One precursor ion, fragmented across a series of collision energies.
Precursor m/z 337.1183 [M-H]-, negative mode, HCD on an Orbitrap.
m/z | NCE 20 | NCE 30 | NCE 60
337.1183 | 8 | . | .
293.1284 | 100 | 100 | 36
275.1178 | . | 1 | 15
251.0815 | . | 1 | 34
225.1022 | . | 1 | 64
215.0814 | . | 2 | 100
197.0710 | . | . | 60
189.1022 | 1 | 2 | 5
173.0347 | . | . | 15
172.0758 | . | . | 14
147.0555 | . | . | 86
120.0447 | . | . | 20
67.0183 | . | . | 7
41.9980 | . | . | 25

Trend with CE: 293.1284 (C18H17N2O2-) dominant early, 215.0814 (C12H11N2O2-) dominant late.
1. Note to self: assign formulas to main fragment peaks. 293.1284 C18H17N2O2-, 275.1178 C18H15N2O-, 251.0815 C15H11N2O2-, 225.1022 C14H13N2O-, 215.0814 C12H11N2O2-, 197.0710 C12H9N2O-, 173.0347 C9H5N2O2-, 172.0758 C11H10NO-
2. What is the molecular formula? C19H18N2O4
3. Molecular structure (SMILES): Cc1ccc(NC(=O)c2ccccc2C(=O)O)cc1NC(=O)C1CC1
